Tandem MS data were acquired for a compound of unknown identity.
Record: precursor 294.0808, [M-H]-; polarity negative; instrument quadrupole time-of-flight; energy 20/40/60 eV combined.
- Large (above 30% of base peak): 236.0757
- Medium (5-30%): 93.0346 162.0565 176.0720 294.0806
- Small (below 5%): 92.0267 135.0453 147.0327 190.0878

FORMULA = C14H17NO4S
SMILES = CC1CN(C(=O)c2cccc(OCC(=O)O)c2)CCS1
NAME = 2-[3-(2-methylthiomorpholine-4-carbonyl)phenoxy]acetic acid
